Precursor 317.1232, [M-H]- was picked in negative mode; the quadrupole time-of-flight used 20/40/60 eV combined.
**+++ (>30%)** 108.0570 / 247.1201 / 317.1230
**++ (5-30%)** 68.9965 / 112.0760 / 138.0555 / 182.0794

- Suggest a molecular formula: C13H17F3N4O2
- Compound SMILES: Cc1nccc(NC(=O)N2CCCC(O)(C(F)(F)F)CC2)n1
